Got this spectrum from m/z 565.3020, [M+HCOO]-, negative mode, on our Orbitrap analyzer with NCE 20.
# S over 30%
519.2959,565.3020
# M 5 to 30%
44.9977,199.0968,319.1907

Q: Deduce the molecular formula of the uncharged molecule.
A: C29H44O8
Q: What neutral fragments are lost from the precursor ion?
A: CH2O2 (formic acid from the adduct) to 519.2959
Q: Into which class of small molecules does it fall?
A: Triterpenoids
Q: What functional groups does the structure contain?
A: lactone, ketone, alcohol, steroid-type tetracycle
Q: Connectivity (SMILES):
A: CC1OC(=O)C(C)C1CC(O)C(C)(O)C1CCC2(O)C3=CC(=O)C4CC(O)C(O)CC4(C)C3CCC12C
Q: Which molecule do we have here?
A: Cyasterone
